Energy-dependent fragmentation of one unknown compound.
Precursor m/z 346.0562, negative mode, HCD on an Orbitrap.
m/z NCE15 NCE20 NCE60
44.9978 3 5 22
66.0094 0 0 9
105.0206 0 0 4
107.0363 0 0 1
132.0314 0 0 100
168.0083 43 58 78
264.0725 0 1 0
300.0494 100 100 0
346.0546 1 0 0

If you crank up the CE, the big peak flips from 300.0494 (C10H11ClN5O4-) to 132.0314 (C5H2N5-).
1. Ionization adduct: [M+HCOO]-
2. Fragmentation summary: 300.0494 C10H11ClN5O4-; 168.0083 C5H3ClN5-; 132.0314 C5H2N5-
3. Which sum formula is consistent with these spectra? C10H12ClN5O4
4. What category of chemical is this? Nucleosides, nucleotides, and analogues > Purine nucleosides
5. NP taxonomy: Carbohydrates; Nucleosides; Purine nucleos(t)ides
6. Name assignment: 2-Chloroadenosine
7. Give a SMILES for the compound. Nc1nc(Cl)nc2c1ncn2C1OC(CO)C(O)C1O
